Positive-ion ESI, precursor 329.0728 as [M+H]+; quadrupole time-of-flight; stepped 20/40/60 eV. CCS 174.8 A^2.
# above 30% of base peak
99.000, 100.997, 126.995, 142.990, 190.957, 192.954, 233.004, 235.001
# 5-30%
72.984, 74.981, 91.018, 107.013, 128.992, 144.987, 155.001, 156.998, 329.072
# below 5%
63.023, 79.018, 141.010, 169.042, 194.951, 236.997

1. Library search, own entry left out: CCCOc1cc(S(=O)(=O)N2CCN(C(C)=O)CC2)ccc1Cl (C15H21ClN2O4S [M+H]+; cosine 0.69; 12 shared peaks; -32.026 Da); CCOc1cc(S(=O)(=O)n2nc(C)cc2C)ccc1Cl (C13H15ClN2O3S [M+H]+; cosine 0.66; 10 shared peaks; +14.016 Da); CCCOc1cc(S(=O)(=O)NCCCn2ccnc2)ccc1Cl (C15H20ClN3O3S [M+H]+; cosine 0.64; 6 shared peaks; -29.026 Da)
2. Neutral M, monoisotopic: 328.0648
3. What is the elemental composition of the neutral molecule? C14H17ClN2O3S
4. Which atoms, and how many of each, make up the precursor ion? C14H18ClN2O3S+
5. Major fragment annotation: 233.004 C9H10ClO3S+; 190.957 C6H4ClO3S+; 126.995 C6H4ClO+; 99.000 C5H4Cl+; 91.018 C6H3O+
6. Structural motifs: benzene ring, pyrazole, aryl chloride
7. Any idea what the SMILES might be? Clc1ccc(S(=O)(=O)n2nc(C)cc2C)cc1OCCC
